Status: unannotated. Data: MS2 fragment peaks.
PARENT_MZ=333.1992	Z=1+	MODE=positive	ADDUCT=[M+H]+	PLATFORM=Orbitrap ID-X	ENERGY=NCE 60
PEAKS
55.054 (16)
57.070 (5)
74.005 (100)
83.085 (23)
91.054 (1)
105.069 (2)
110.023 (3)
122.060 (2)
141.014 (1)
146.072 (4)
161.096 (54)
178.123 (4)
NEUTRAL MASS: 332.1922
PRECURSOR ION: C19H29N2OS+
FRAGMENTS: 161.096 C11H13O+; 83.085 C6H11+; 74.005 C2H4NS+; 57.070 C4H9+; 55.054 C4H7+
DIAGNOSTIC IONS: 57.070 = butyl cation
FORMULA: C19H28N2OS
RDBE: 7
GROUPS: amide; benzene ring
SMILES: CN(C(=S)NC(=O)c1ccc(C(C)(C)C)cc1)C1CCCCC1
NAME: 4-tert-butyl-N-[cyclohexyl(methyl)carbamothioyl]benzamide
